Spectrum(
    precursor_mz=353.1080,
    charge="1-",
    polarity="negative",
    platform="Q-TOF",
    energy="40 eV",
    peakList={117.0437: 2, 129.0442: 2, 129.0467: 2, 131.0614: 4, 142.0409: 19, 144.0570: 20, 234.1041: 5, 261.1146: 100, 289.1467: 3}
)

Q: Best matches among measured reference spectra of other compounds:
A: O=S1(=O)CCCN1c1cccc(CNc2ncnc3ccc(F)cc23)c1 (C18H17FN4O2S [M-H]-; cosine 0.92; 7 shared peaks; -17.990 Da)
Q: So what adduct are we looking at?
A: [M-H]-
Q: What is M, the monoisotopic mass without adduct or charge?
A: 354.1150
Q: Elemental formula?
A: C18H18N4O2S
Q: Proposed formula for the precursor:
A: C18H17N4O2S-
Q: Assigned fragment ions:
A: 261.1146 C16H13N4-; 144.0570 C8H6N3-; 142.0409 C8H4N3-
Q: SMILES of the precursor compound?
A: O=S1(=O)CCCN1c1cccc(CNc2ncnc3ccccc23)c1
